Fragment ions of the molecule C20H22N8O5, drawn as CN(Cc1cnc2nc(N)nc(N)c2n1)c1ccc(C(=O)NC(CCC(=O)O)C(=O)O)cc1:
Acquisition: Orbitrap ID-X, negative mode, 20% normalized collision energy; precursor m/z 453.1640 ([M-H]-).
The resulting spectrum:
128.0346;9 [C5H6NO3-]  324.1201;79  367.1473;3  409.1725;13 [C19H21N8O3-]  435.1522;9 [C20H19N8O4-]  453.1622;100 [C20H21N8O5-]
